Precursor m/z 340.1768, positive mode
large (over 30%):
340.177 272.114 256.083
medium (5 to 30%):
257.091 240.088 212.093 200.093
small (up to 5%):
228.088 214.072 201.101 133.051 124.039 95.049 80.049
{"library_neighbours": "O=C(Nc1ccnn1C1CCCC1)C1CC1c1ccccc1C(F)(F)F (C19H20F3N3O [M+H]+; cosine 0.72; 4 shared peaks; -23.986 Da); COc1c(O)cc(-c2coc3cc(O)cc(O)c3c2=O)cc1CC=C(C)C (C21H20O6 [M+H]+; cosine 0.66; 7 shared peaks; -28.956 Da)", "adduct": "[M+H]+", "neutral_mass": "339.1695", "formula": "C18H21N5O2", "fragments": "272.114 C13H14N5O2+, 257.091 C12H11N5O2+, 256.083 C12H10N5O2+, 240.088 C12H10N5O+, 228.088 C11H10N5O+, 212.093 C11H10N5+, 95.049 C6H7O+", "smiles": "c1nc(Nc2ccc(OC)c(OC3CCCC3)c2)c2ncn(C)c2n1", "instrument": "Orbitrap ID-X", "collision_energy": "stepped or merged NCE 20/30/60"}
